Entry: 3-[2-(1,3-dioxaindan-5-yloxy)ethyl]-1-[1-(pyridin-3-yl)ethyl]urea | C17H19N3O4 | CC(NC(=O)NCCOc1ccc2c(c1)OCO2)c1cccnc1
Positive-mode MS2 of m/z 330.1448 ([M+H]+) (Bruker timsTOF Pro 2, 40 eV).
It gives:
79.0421 / 3, 87.0555 / 57, 94.0526 / 2, 106.0655 / 55, 109.0287 / 6, 121.0766 / 21, 123.0923 / 4, 134.0482 / 6, 139.0394 / 9, 149.0714 / 100
